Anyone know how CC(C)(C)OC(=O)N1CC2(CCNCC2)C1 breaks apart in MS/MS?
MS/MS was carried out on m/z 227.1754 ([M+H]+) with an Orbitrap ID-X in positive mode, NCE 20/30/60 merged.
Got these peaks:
mz <- c(42.0336, 56.0492, 96.0804, 98.0961, 110.0961, 127.1227, 171.1128, 227.1755)
intensity <- c(5, 5, 5, 37, 4, 56, 100, 38)
